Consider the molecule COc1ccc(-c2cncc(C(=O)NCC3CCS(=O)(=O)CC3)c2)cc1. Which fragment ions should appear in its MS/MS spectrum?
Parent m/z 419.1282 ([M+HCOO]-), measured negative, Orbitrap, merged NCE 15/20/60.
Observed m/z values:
#;m/z (Th);INTENSITY %;Ion
1;373.1227;100;C19H21N2O4S-
2;63.9620;43;O2S-
3;170.0607;12;C11H8NO-
4;64.9698;10;HO2S-
5;44.9978;9;
6;169.0529;4;
7;309.1609;3;C19H21N2O2-
8;41.9981;3;CNO-
